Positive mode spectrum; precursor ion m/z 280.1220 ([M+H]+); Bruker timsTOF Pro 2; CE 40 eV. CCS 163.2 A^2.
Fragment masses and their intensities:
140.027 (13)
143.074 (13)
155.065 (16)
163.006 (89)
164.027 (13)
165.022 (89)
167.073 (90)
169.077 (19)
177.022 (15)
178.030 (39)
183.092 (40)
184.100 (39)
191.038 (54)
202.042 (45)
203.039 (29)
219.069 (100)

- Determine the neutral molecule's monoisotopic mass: 279.1138
- Note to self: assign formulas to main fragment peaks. 219.069 C12H12ClN2+, 191.038 C10H8ClN2+, 167.073 C12H9N+, 165.022 C8H6ClN2+, 163.006 C8H4ClN2+
- Proposed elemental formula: C14H18ClN3O
- What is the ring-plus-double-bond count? 7
- Annotated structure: Clc1ccc(N2CCC(NCCO)CC2)c(C#N)c1
- Molecule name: 5-chloro-2-{4-[(2-hydroxyethyl)amino]piperidin-1-yl}benzonitrile
